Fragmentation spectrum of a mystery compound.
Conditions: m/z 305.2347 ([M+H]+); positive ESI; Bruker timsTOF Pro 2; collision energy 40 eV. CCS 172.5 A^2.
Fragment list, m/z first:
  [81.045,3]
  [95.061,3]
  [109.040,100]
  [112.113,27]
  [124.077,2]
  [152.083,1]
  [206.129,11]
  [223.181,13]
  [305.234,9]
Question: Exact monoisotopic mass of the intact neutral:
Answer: 304.2263
Question: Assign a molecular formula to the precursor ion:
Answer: C17H29N4O+
Question: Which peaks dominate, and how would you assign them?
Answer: 223.181 C13H23N2O+; 112.113 C7H14N+; 109.040 C5H5N2O+
Question: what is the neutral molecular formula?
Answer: C17H28N4O
Question: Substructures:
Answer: amide, tertiary amine, piperidine, imidazole
Question: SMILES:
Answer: CC1CCN(CC2CCCN(C(=O)c3cncn3C)C2)CC1
